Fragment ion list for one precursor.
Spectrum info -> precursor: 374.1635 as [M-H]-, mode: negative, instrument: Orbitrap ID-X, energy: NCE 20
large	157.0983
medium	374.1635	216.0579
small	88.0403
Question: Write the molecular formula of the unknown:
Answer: C18H22FN5O3
Question: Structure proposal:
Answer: COCC(=O)N1CCN(C(=O)NCc2ccc(-n3ccnc3)c(F)c2)CC1
